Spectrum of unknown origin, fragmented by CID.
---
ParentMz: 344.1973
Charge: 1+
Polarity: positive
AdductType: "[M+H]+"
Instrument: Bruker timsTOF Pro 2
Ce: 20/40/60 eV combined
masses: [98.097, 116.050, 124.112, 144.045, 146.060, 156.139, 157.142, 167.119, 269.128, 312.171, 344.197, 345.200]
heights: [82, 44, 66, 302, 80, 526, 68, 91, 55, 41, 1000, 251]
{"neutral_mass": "343.1896", "fragments": "167.119 C9H15N2O+, 156.139 C9H18NO+, 146.060 C9H8NO+, 144.045 C9H6NO+, 98.097 C6H12N+", "formula": "C19H25N3O3", "smiles": "c1cccc2c(=O)cc(C(=O)NCC3CCN(CCOC)CC3)[nH]c12", "name": "N-{[1-(2-methoxyethyl)piperidin-4-yl]methyl}-4-oxo-1,4-dihydroquinoline-2-carboxamide"}
